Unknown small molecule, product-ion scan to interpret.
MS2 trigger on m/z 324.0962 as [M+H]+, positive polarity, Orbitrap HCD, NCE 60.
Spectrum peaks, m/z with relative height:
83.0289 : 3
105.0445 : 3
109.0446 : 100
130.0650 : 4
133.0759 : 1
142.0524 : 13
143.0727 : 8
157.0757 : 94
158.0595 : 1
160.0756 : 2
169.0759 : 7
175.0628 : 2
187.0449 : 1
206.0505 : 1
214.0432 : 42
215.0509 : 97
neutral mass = 323.0892
precursor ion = C18H15FN3S+
fragments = 215.0509 C11H9N3S+; 214.0432 C11H8N3S+; 109.0446 C7H6F+
formula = C18H14FN3S
groups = thioether; benzene ring; pyridine; aryl fluoride
smiles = Cc1cc2nnc(SCc3ccccc3F)n2c2ccccc12
